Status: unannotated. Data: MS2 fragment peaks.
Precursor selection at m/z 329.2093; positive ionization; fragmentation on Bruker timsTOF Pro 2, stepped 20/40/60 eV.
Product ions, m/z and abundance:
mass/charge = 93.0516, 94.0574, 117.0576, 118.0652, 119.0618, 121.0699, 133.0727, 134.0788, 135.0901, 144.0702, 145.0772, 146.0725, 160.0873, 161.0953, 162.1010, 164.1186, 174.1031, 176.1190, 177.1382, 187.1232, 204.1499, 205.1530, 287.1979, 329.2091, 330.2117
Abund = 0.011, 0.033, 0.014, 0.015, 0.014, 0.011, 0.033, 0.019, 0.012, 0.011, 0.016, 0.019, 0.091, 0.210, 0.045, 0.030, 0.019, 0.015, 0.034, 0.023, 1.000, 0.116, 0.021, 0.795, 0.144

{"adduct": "[M+H]+", "formula": "C17H24N6O", "smiles": "c1cn(C2CCN(c3cc(CCCC)ncn3)C2)nc1NC(C)=O"}
